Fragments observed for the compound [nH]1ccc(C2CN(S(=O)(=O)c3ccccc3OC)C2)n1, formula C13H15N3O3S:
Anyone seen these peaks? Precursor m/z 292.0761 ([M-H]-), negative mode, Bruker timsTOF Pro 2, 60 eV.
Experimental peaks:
strong (>30%): 93.036 [C6H5O-]
medium (5-30%): 107.037 108.021 78.973 [HNO2S-] 77.965 [NO2S-] 105.033 [C7H5O-] 120.056 [C6H6N3-]
weak (<5%): 63.962 [O2S-] 116.051 156.995 [C6H5O3S-]
